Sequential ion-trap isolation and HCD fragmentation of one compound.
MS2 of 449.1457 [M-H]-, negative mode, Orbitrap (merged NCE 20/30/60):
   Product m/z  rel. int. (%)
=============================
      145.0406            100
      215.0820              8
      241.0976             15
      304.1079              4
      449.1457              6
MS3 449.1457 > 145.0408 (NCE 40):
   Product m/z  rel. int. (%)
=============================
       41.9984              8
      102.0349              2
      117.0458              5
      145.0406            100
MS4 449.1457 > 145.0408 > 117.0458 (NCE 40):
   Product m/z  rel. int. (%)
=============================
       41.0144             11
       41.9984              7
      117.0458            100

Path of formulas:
C23H21N4O6- -(C15H16N2O5)-> C8H5N2O- -(CO)-> C7H5N2-
1. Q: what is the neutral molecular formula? C23H22N4O6
2. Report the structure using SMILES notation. c12ccccc1N1C(=O)C(C)(C)N(O)C1C2(O)CC(C(=O)O)n1cnc2ccccc2c1=O
